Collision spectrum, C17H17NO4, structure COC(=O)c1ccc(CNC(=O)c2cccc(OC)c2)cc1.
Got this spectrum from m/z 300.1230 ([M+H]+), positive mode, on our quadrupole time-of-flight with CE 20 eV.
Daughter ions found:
major (30-100%):
149.0602, 300.1235
moderate (5-30%):
268.0971, 135.0444, 121.0651
